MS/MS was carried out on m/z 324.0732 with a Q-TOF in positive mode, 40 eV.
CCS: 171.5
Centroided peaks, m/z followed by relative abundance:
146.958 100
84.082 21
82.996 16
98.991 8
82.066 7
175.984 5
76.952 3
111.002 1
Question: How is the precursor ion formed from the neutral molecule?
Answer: [M+H]+
Question: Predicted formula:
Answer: C15H17NO3S2
Question: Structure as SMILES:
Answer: O=S(=O)(c1ccsc1)N1CCC(Oc2ccccc2)CC1
